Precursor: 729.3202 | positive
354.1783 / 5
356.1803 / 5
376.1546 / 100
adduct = [2M+Na]+
formula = C19H20FN5O
fragments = 376.1546 C19H20FN5NaO+
instrument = Bruker timsTOF Pro 2
collision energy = 20 eV
ccs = 263.6
